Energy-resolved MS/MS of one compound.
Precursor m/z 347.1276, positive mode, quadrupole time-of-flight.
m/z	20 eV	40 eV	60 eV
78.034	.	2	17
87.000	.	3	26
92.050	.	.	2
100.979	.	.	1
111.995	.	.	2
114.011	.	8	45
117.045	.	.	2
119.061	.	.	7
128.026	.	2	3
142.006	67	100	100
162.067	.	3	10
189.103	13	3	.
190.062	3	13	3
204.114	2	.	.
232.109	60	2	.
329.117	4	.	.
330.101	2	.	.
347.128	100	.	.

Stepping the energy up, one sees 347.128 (C17H20ClN4O2+) lose its lead to 142.006 (C6H5ClNO+).
1. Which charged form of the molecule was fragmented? [M+H]+
2. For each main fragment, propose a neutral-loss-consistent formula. 190.062 C9H8N3O2+, 162.067 C8H8N3O+, 142.006 C6H5ClNO+, 114.011 C5H5ClN+, 78.034 C5H4N+
3. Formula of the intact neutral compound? C17H19ClN4O2
4. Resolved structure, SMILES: Cn1cc(Cl)cc1C(=O)Nc1cc(C(N)=O)ccc1N1CCCC1
